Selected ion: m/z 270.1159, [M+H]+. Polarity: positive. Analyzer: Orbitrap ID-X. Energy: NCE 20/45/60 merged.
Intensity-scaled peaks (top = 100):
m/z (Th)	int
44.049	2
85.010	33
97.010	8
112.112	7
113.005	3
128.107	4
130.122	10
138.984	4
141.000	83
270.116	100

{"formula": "C13H19NO3S", "smiles": "O=C(O)c1sccc1CN1CCCCCC1CO"}
